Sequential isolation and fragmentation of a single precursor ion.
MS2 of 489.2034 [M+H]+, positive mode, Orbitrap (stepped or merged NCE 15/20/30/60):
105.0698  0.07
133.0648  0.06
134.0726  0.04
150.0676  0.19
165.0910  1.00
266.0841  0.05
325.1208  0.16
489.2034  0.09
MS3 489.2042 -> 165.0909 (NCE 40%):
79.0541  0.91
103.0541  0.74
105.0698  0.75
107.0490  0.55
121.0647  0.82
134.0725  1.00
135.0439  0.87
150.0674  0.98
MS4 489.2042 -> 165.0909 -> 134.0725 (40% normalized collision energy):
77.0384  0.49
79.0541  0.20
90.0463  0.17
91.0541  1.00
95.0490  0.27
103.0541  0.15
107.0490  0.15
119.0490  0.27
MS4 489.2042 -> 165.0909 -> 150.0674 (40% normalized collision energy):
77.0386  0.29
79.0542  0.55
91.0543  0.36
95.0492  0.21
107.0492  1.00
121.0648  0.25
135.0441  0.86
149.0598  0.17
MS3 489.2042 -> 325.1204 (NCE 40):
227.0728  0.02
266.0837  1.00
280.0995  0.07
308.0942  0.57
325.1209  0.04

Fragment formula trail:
C26H26FN6O3+ -(C16H13FN6O)-> C10H13O2+ -(CH3O)-> C9H10O+
C26H26FN6O3+ -(C16H13FN6O)-> C10H13O2+ -(CH3)-> C9H10O2+
C26H26FN6O3+ -(C10H12O2)-> C16H14FN6O+
Q: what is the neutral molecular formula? C26H25FN6O3. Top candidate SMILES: COc1ccc(C(C)NC(=O)CCc2nnc3c4cc(-c5ccc(F)cc5)nn4ccn23)cc1OC.
